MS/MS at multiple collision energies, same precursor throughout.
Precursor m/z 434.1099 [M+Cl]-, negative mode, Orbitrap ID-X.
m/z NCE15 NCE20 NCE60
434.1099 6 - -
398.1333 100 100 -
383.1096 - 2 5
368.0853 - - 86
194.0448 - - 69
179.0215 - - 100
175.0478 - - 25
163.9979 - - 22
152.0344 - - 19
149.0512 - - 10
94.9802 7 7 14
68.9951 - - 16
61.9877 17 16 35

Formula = C18H20F3N3O4
Smiles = c1(C(F)(F)F)nn(CC(=O)Nc2cc(OC)c(OC)c(OC)c2)c2c1CCC2
